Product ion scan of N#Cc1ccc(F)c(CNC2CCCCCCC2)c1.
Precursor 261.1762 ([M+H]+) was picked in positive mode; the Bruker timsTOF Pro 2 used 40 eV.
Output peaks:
strong (>30%): 134.0404
medium (5-30%): 107.0296 122.0405 151.0672
weak (<5%): 69.0704
CCS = 168.2
